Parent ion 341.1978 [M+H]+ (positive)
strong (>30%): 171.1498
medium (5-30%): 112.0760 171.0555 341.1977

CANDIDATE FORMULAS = C16H25FN4O3 (-1.6 ppm), C19H24N4O2 (+1.8 ppm), C11H29ClN8S (-5.6 ppm), C17H34Cl2O2 (-9.0 ppm); 37 CHNOPSFCl formulas within 10 ppm
FORMULA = C19H24N4O2
FRAGMENTS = 171.1498 C9H19N2O+; 171.0555 C10H7N2O+; 112.0760 C6H10NO+
SMILES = C1CC(C(=O)NCCC)CCN1C(=O)c1ccccc1-c1ncc[nH]1
INSTRUMENT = Bruker timsTOF Pro 2
COLLISION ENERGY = 20 eV
CCS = 179.7
